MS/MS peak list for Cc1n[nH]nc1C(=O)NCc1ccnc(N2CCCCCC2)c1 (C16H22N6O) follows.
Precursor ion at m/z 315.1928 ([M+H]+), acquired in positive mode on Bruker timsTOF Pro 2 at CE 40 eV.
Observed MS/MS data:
<mzs>108.0686 162.0668 189.1394 190.1470 204.1503 232.1451</mzs>
<intensities>12 14 14 73 19 100</intensities>
